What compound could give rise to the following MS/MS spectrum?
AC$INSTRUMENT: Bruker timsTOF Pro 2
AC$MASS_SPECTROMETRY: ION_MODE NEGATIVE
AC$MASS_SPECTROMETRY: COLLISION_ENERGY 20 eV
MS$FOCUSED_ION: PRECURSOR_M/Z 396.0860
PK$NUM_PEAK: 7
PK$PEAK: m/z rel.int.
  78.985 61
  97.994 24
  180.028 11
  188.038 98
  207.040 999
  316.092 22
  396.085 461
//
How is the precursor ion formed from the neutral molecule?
[M-H]-
Molecular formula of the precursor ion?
C17H19FN3O3S2-
Exercise: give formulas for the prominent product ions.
207.040 C10H8FN2S-, 188.038 C7H10NO3S-, 78.985 CH3O2S-
Give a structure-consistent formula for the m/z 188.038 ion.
C7H10NO3S-
Elemental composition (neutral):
C17H20FN3O3S2
Number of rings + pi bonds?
9
Structure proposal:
CS(=O)(=O)CC1CCCN1C(=O)Nc1ncc(Cc2ccc(F)cc2)s1
Can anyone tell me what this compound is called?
(2R)-N-{5-[(4-fluorophenyl)methyl]-1,3-thiazol-2-yl}-2-(methanesulfonylmethyl)pyrrolidine-1-carboxamide
